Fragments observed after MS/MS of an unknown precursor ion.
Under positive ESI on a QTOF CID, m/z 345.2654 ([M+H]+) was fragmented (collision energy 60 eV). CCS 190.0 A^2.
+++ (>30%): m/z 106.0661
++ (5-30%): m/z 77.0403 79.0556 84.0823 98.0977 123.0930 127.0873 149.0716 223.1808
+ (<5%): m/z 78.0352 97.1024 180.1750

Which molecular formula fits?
C20H32N4O
SMILES:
Cc1cccnc1CNC(=O)NC1CCN(CC2CCCCC2)CC1
